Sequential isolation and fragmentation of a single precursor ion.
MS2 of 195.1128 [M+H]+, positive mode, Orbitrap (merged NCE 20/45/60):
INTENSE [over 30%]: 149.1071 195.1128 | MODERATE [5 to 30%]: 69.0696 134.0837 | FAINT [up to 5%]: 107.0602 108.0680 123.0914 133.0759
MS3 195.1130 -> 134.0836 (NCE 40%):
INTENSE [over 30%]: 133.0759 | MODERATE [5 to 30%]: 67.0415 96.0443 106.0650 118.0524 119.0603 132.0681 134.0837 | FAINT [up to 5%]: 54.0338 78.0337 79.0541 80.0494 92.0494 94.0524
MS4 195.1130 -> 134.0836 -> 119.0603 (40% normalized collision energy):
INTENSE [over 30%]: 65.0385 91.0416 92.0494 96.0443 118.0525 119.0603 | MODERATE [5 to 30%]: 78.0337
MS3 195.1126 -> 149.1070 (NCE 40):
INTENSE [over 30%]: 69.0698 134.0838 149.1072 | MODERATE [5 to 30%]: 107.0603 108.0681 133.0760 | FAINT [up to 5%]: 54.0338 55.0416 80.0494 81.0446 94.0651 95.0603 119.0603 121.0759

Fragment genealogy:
C10H15N2O2+ -(C2H5O2)-> C8H10N2+ -(CH3)-> C7H7N2+
C10H15N2O2+ -(CH2O2)-> C9H13N2+
formula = C10H14N2O2
smiles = CC1CCCn2c(CC(=O)O)cnc21
